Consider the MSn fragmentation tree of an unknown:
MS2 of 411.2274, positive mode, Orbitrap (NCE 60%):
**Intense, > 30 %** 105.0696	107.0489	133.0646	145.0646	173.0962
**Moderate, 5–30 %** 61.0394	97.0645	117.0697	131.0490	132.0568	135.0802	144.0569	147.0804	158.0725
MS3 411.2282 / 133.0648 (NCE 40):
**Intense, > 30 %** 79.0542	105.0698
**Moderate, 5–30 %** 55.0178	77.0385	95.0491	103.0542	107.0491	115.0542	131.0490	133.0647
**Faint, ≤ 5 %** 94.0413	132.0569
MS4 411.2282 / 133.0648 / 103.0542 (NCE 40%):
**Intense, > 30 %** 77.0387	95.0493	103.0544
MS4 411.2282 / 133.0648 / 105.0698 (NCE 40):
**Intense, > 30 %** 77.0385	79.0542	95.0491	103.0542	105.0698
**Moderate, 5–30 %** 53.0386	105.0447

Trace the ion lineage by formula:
C24H31N2O4+, minus C15H22N2O3 gives C9H9O+, minus CH2O gives C8H7+
C24H31N2O4+, minus C15H22N2O3 gives C9H9O+, minus CO gives C8H9+
1. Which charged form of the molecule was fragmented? [M+H]+
2. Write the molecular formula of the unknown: C24H30N2O4
3. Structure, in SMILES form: CCOc1ccc(C2(CNC(=O)NC3CCc4c(O)cccc43)CCOCC2)cc1
